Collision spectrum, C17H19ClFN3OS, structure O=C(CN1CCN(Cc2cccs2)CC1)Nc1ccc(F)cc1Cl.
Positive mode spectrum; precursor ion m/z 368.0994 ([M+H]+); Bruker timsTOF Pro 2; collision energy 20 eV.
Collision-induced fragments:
# High (30-100%)
97.011 [C5H5S+] / 368.101 [C17H20ClFN3OS+]
# Mid (5-30%)
97.076 [C5H9N2+] / 270.081 [C12H14ClFN3O+]
# Low (0-5%)
195.096 / 284.096 [C13H16ClFN3O+]
Ion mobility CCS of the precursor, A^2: 182.9
